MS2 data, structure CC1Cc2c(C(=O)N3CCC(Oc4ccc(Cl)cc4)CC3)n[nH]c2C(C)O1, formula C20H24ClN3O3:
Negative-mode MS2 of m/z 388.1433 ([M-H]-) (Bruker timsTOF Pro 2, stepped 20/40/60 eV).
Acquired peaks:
strong (>30%): 126.995 388.143
medium (5-30%): 216.114 260.140
